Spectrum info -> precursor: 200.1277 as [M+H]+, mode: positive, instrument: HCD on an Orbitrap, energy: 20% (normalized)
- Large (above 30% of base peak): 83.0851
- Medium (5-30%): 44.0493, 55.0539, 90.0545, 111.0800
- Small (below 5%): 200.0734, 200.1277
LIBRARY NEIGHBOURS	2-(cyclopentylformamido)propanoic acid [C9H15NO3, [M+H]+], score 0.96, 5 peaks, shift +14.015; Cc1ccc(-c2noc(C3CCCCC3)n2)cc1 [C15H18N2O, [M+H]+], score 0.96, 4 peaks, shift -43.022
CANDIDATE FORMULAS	C10H17NO3 (-2.1 ppm)
FORMULA	C10H17NO3
RDBE	3
SMILES	CC(NC(=O)C1CCCCC1)C(=O)O
